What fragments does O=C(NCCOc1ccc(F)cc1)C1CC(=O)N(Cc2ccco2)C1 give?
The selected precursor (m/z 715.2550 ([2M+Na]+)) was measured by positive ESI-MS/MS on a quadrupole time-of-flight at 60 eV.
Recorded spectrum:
81.0342 = 38 | 95.0857 = 100 <C7H11+> | 126.0559 = 15 | 167.0866 = 12 | 250.0871 = 13 <C13H13FNO3+> | 260.0695 = 30 <C12H12FNNaO3+>
CCS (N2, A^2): 258.2
